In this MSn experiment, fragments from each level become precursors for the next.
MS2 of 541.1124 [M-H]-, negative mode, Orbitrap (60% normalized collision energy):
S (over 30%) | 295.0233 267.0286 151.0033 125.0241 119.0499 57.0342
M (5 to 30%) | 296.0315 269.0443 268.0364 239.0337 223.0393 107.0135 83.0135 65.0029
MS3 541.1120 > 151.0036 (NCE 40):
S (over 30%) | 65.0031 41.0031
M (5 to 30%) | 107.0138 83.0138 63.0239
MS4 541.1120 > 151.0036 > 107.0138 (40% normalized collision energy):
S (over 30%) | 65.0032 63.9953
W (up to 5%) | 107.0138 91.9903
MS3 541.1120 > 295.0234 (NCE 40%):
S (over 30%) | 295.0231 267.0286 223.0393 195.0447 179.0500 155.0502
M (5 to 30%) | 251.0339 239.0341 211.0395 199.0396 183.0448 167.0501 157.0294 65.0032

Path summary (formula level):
C30H21O10- -(C23H18O6)-> C7H3O4- -(CO2)-> C6H3O2-
C30H21O10- -(C14H14O4)-> C16H7O6-
Give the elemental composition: C30H22O10. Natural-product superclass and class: Shikimates and Phenylpropanoids; Flavonoids. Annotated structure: O=C1CC(c2ccc(O)cc2)Oc2c1c(O)cc(O)c2C1C(=O)c2c(O)cc(O)cc2OC1c1ccc(O)cc1.
